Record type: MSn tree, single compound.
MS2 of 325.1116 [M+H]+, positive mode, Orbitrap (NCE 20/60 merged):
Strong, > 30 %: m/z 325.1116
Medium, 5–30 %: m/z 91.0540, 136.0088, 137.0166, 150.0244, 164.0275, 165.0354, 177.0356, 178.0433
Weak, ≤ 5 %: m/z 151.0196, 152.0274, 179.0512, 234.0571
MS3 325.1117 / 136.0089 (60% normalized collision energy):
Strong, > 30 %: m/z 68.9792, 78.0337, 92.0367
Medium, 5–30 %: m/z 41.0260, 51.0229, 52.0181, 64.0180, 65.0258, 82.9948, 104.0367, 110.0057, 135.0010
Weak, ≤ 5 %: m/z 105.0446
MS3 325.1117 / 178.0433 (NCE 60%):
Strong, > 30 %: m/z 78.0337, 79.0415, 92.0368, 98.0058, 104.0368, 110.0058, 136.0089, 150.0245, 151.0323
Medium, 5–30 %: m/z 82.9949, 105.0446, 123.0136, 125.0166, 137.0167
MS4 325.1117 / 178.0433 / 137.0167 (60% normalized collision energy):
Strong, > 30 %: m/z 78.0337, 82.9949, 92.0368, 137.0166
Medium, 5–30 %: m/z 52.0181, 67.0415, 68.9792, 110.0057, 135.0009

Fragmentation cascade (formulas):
C17H17N4OS+, minus C11H13N2O gives C6H4N2S+
C17H17N4OS+, minus C9H9NO gives C8H8N3S+, minus C2H3N gives C6H5N2S+
So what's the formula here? C17H16N4OS
Give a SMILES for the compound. O=C1CN(c2nc3cnccc3s2)CCN1Cc1ccccc1
